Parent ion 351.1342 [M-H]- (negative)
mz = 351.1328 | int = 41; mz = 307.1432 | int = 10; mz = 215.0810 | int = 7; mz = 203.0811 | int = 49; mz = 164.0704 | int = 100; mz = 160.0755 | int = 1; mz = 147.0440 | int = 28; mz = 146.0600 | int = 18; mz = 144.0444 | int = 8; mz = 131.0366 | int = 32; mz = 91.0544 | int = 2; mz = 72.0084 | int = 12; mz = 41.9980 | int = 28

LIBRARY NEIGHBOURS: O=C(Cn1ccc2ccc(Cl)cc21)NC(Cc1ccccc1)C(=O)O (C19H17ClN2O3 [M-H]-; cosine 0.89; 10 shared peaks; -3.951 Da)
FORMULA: C20H20N2O4
PRECURSOR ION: C20H19N2O4-
DIAGNOSTIC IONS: 41.9980 = cyanate
RDBE: 12
CLASS: Organic acids and derivatives > Carboxylic acids and derivatives > Amino acids, peptides, and analogues
SMILES: COc1ccc2c(ccn2CC(=O)NC(Cc2ccccc2)C(=O)O)c1
INSTRUMENT: Orbitrap ID-X
COLLISION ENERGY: NCE 20/30/60 merged
